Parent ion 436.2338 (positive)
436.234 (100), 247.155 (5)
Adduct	[M+H]+
Candidate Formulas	C24H29N5O3 (-1.2 ppm), C24H32ClF2N3 (+2.9 ppm), C22H28F3N5O (+4.4 ppm); 47 CHNOPSFCl formulas within 5 ppm
Formula	C24H29N5O3
Smiles	CCc1ccc2occ(C(=O)NC3CCCN(c4cc(N5CCOCC5)ncn4)C3)c2c1
Instrument	Orbitrap ID-X
Collision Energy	NCE 20%
